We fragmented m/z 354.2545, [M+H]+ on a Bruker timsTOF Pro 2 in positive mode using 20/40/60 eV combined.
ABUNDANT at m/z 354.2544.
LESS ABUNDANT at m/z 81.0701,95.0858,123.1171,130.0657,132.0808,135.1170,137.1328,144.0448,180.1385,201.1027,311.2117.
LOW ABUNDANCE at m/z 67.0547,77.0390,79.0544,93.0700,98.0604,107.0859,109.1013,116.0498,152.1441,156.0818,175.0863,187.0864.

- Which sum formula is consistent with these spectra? C22H31N3O
- Structural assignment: CC1(C)CC2CC(C)(CN2C(=O)c2ccc3c(ccn3CCCN)c2)C1
